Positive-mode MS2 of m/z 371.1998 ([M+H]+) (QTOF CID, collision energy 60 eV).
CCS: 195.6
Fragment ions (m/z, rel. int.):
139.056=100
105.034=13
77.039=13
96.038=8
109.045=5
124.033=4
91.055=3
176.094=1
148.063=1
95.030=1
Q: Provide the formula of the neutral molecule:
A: C19H23FN6O
Q: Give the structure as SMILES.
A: Fc1cc(CN2CCN(c3ncnc4c3ncn4CC)CC2)ccc1OC
